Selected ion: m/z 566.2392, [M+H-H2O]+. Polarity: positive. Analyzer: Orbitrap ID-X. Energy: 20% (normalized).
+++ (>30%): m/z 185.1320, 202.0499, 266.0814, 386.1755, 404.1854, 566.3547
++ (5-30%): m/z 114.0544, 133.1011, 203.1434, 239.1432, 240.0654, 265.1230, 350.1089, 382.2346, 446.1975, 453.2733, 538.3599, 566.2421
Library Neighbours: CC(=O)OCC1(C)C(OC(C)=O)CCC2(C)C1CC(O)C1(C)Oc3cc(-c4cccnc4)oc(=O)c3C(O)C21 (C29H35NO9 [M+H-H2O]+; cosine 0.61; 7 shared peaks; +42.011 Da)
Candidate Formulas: C31H37NO10 (+1.3 ppm), C18H43Cl2N9O6S (-1.6 ppm), C23H46ClF3N3O2PS2 (+2.6 ppm), C29H40Cl2F5NO (+3.0 ppm); 235 CHNOPSFCl formulas within 5 ppm
Formula: C31H37NO10
